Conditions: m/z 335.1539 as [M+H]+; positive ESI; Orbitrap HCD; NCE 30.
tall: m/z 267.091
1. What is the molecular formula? C16H22N4O2S
2. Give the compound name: 5-(cyclopentylthio)-1,3-dimethyl-7-propylpyrimido[4,5-d]pyrimidine-2,4(1H,3H)-dione
3. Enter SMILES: CCCc1nc(SC2CCCC2)c2c(=O)n(C)c(=O)n(C)c2n1
